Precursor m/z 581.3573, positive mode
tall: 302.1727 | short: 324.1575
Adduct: [2M+Na]+
Formula: C16H25NO3
Fragments: 302.1727 C16H25NNaO3+
Instrument: Bruker timsTOF Pro 2
Collision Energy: 40 eV
Ccs: 248.4
